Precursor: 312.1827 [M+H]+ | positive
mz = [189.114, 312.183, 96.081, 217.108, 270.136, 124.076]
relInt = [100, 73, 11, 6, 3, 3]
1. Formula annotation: C17H21N5O
2. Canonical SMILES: c1cc(-c2noc(C34CCC3CNC4)n2)ncc1N1CCCC1
3. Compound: rac-(1R,5R)-1-{3-[5-(pyrrolidin-1-yl)pyridin-2-yl]-1,2,4-oxadiazol-5-yl}-3-azabicyclo[3.2.0]heptane
4. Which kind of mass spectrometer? Bruker timsTOF Pro 2
5. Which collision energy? 20 eV
6. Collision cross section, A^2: 182.4
